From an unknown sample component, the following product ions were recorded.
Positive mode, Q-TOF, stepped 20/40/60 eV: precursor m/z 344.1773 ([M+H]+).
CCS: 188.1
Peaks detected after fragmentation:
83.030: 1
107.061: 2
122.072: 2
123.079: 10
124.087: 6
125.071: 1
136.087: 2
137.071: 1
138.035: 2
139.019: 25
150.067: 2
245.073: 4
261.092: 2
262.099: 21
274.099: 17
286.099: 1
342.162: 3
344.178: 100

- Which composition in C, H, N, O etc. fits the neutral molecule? C19H22FN3O2
- Putative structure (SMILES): Cc1cc(NC(=O)c2ccc(O)cc2F)cnc1N1CCCCC1C
